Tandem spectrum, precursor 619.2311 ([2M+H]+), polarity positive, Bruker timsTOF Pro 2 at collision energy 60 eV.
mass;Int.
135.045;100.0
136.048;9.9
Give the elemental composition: C17H15N3O3
Formula, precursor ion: C34H31N6O6+
Give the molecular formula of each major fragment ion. 135.045 C8H7O2+
In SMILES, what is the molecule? N#Cc1cccc(CNC(=O)NCc2ccc3c(c2)OCO3)c1
